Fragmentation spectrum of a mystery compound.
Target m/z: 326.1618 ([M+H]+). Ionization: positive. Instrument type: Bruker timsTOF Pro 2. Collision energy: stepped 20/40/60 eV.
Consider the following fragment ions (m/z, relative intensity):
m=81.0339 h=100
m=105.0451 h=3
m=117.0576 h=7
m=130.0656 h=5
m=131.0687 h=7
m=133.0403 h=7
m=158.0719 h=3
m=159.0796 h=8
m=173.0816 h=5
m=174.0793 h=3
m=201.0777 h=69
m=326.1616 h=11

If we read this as [M+H]+, the neutral should be 326.1618 - 1.0073 = 325.1545 Da.
Candidates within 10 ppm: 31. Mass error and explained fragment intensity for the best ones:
C9H21ClFN9O +1.1 ppm, 86%
C14H20FN5O3 -1.5 ppm, 63%
C17H19N5O2 +2.0 ppm, 94%
C17H27NOS2 +3.4 ppm, 83%
C9H23N7O4S +4.0 ppm, 80%
We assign C17H19N5O2, which fits the MS/MS peaks best (+2.0 ppm; RDBE = 11).
Observed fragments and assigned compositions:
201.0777 C10H9N4O+, loss of C7H11NO
173.0816 C9H9N4+, loss of C8H11NO2
133.0403 C7H5N2O+, loss of C10H15N3O
81.0339 C5H5O+, loss of C12H15N5O
Matched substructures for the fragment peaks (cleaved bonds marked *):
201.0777 *C(=O)NCc1ccnc(-n2cccn2)c1
173.0816 *NCc1ccnc(-n2cccn2)c1
133.0403 *C(=O)NCc1ccnc(*)c1
81.0339 *Cc1ccco1
Conclusion: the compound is CCN(Cc1ccco1)C(=O)NCc1ccnc(-n2cccn2)c1, formula C17H19N5O2.
